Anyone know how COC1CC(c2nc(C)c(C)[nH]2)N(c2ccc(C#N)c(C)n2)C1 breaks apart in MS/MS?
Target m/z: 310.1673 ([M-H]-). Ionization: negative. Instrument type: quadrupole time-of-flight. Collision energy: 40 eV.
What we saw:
strong (>30%): 132.056 [C7H6N3-] 133.077 [C8H9N2-]
medium (5-30%): 91.031 [C5H3N2-] 170.073 [C10H8N3-]
weak (<5%): 104.038 [C6H4N2-] 116.025 [C6H2N3-] 131.061 [C8H7N2-] 262.110 [C15H12N5-]
Ion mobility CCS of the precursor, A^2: 181.6
